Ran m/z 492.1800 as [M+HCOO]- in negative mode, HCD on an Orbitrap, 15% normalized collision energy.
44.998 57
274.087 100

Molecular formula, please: C22H29N3O5S
Note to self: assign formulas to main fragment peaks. 274.087 C10H16N3O4S-
Moieties: amide; sulfonamide; benzene ring; pyrrolidine; furan
Deduced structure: CCc1ccc(-c2ccc(C(=O)N(CC(=O)NC)CC3CCN(S(C)(=O)=O)C3)o2)cc1
